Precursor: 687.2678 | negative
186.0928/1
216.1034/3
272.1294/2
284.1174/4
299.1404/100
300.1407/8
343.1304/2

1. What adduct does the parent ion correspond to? [2M-H]-
2. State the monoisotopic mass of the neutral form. 344.1372
3. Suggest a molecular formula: C18H20N2O5
4. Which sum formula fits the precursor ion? C36H39N4O10-
5. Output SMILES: Cc1cc(C2(NC(=O)c3cccc(CC(=O)O)c3)CCOCC2)on1
6. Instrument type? Bruker timsTOF Pro 2
7. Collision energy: 40 eV
8. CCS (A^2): 249.4
